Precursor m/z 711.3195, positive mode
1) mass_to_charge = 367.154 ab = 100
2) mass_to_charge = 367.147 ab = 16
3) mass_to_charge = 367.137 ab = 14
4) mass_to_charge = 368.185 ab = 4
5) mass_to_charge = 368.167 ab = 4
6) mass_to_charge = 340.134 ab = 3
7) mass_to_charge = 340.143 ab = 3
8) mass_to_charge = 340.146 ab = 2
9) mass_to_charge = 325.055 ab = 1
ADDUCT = [2M+Na]+
FORMULA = C18H21FN4O2
FRAGMENTS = 367.154 C18H21FN4NaO2+
GROUPS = ester, methoxy, tertiary amine, benzene ring, piperazine, aryl fluoride
SMILES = COC(=O)c1ccc(N2CCN(C(C)c3cccc(F)c3)CC2)nn1
NAME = methyl 6-{4-[1-(3-fluorophenyl)ethyl]piperazin-1-yl}pyridazine-3-carboxylate
INSTRUMENT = Bruker timsTOF Pro 2
COLLISION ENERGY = 20 eV
CCS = 263.3
